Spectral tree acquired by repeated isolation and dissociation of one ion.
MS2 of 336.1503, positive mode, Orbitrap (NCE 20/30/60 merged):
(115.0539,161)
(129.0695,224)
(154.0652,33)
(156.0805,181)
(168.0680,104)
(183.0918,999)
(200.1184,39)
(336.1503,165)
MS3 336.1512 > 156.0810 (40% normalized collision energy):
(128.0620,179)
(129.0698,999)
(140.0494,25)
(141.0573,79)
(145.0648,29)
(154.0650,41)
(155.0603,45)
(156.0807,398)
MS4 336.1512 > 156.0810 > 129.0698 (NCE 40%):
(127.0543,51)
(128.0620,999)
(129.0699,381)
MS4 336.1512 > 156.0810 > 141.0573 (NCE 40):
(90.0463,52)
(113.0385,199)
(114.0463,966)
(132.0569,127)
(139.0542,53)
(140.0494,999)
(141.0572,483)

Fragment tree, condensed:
C20H19FN3O+ -(C9H9FN2O)-> C11H10N+ -(CHN)-> C10H9+
C20H19FN3O+ -(C9H9FN2O)-> C11H10N+ -(CH3)-> C10H7N+
Which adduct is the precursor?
[M+H]+
Chemical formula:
C20H18FN3O
Can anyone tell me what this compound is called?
2-(2-FLUOROPHENYL)-1-{4-PHENYL-1H,4H,5H,6H,7H-IMIDAZO[4,5-C]PYRIDIN-5-YL}ETHAN-1-ONE
Assigned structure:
O=C(Cc1ccccc1F)N1CCc2[nH]cnc2C1c1ccccc1
